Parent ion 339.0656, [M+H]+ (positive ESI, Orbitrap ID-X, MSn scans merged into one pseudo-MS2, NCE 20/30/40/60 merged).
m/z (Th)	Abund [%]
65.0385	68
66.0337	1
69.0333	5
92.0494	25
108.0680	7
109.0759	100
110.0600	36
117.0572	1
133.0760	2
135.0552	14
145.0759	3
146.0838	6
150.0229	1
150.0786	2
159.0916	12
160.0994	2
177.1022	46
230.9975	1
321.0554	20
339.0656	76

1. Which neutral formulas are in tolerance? C16H16Cl2N2O2 (-1.7 ppm), C11H12F6O5 (-1.7 ppm), C12H19O7PS (-1.7 ppm), C8H16F2N2O8S (-3.6 ppm); 61 CHNOPSFCl formulas within 5 ppm
2. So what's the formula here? C16H16Cl2N2O2
3. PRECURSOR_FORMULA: C16H17Cl2N2O2+
4. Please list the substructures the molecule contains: amide; benzene ring; pyridine; aryl chloride
5. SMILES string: C(CCOc1ccc(Cl)cc1Cl)C(=O)Nc1ccc(C)cn1
